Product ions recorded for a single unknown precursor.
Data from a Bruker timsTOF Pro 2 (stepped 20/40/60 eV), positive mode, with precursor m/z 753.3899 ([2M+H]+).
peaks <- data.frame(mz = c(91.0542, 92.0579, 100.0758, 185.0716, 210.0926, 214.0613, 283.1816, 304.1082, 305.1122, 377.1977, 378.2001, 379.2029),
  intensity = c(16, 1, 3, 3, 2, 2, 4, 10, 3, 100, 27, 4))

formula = C22H24N4O2
smiles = c1ccccc1Cn1cc(C(=O)Nc2ccc(C(=O)N(CC)CC)cc2)cn1
